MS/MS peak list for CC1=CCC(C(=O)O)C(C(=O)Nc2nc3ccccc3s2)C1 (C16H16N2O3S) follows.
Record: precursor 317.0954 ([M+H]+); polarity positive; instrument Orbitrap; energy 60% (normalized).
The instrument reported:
short: 43.018 [C2H3O+] 67.054 [C5H7+] 95.049 [C6H7O+] 95.085 [C7H11+] 109.011 111.080 [C7H11O+] 231.022 [C11H7N2O2S+] | medium: 91.054 [C7H7+] 124.021 177.012 [C8H5N2OS+] | tall: 93.070 [C7H9+] 151.032 [C7H7N2S+]
